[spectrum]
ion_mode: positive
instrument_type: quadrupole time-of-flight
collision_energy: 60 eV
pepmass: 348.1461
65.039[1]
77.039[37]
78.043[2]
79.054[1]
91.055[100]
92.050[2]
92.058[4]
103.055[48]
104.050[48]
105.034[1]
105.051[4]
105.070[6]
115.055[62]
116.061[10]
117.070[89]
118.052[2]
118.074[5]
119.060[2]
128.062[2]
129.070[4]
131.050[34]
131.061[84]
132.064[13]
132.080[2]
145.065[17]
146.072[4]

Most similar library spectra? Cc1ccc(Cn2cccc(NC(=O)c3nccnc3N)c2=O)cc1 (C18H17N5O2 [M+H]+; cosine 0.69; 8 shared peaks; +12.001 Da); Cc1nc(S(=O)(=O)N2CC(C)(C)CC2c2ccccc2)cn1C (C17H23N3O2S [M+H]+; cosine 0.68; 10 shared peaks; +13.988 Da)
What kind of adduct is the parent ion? [M+H]+
Deduce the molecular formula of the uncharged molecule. C19H17N5O2
Structure, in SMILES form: CC1(c2ccccc2)CC(=O)N(Cc2nnnn2-c2ccccc2)C1=O
